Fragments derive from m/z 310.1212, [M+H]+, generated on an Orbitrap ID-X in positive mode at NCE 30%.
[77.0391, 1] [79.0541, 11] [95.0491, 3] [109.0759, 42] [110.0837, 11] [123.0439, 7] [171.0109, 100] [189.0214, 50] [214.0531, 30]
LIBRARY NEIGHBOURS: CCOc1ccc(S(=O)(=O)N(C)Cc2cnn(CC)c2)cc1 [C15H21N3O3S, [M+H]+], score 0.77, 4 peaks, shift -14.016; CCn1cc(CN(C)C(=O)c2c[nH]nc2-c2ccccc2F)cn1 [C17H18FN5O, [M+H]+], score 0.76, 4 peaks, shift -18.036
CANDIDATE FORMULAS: C17H15F4N (-0.4 ppm), C9H19F4N3O2S (+1.7 ppm), C14H19N3O3S (-2.6 ppm), C12H13F2N7O (-3.4 ppm); 18 CHNOPSFCl formulas within 5 ppm
FORMULA: C14H19N3O3S
FRAGMENTS: 214.0531 C9H12NO3S+, 171.0109 C7H7O3S+, 109.0759 C6H9N2+
SMILES: COc1ccccc1S(=O)(=O)N(C)Cc1cnn(C)c1C
